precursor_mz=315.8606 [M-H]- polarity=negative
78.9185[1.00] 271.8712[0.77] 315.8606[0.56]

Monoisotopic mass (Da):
316.8687
Formula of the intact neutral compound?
C9H5Br2NO2
Diagnostic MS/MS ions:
78.9185 = bromide
Assigned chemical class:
Organoheterocyclic compounds > Indoles and derivatives
Which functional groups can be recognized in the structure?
carboxylic acid, benzene ring, indole, aryl bromide
In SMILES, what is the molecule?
c1(C(=O)O)c[nH]c2cc(Br)c(Br)cc12
Which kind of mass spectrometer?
Orbitrap ID-X
CE:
NCE 20/30/60 merged
